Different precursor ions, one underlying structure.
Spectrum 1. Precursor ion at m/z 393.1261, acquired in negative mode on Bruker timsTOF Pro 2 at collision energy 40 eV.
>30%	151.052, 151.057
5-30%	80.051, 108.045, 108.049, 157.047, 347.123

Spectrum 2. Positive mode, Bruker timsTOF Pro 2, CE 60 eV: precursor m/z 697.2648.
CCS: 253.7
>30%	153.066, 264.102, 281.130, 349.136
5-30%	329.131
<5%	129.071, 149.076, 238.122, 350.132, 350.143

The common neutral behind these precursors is 348.1279 from 393.1261 as [M+HCOO]-; 348.1288 from 697.2648 as [2M+H]+.
formula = C18H18F2N2O3
fragments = from the [M+HCOO]- precursor, 347.123 C18H17F2N2O3-, 157.047 C8H7F2O-, 151.057 C9H8FO-, 151.052 C7H7N2O2-, 108.045 C6H6NO-
smiles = FC(F)Oc1ccc2c(c1)CCCC2NC(=O)c1ccn(C)c(=O)c1
name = N-[6-(difluoromethoxy)-1,2,3,4-tetrahydronaphthalen-1-yl]-1-methyl-2-oxo-1,2-dihydropyridine-4-carboxamide
